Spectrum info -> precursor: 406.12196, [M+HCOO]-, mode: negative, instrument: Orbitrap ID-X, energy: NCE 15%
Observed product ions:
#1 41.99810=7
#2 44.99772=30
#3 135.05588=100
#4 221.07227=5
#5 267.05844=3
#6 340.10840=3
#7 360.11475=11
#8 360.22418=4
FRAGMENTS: 360.11475 C18H16F2N3O3-, 135.05588 C7H7N2O-, 41.99810 CNO-
NEUTRAL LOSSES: CH2O2 (formic acid from the adduct) to 360.11475
DIAGNOSTIC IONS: 41.99810 = cyanate
FORMULA: C18H17F2N3O3
RDBE: 11
GROUPS: lactam; methoxy; urea; benzene ring; aryl fluoride
SMILES: COc1cc(F)c(C2CNC(=O)C2NC(=O)Nc2ccccc2)c(F)c1
